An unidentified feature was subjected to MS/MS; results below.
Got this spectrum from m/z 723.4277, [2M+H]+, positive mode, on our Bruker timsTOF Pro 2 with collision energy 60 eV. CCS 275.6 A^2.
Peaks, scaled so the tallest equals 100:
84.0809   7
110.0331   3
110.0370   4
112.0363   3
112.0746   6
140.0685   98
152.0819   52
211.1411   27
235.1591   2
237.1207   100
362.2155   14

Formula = C16H26F3N5O
Smiles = CCCn1cc(NC(=O)N2CCC(CN(CC)CC(F)(F)F)C2)cn1
Name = 3-{[ethyl(2,2,2-trifluoroethyl)amino]methyl}-N-(1-propyl-1H-pyrazol-4-yl)pyrrolidine-1-carboxamide
